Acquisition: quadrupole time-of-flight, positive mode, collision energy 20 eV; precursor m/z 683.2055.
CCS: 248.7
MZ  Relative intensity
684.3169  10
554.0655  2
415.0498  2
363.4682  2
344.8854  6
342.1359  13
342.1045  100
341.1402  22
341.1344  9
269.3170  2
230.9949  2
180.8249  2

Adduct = [2M+H]+
Formula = C15H14F3N3O3
